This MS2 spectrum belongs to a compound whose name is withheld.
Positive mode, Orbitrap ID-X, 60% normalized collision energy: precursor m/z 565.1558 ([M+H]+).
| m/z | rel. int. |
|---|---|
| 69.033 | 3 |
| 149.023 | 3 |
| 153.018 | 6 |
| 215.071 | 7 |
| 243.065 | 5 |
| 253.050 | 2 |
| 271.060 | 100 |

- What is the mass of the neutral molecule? 564.1479
- Assign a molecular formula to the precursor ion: C26H29O14+
- Marker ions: 153.018 = flavonoid A-ring RDA ion (1,3A+)
- Which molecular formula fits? C26H28O14
- Double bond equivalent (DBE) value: 13
- Predicted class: Isoflavonoid O-glycosides
- Groups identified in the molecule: phenol; alcohol; glycoside; benzene ring
- In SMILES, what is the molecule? O=c1c(-c2ccc(O)cc2)coc2cc(OC3OC(COC4OCC(O)(CO)C4O)C(O)C(O)C3O)cc(O)c12
- Proposed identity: Ambocin
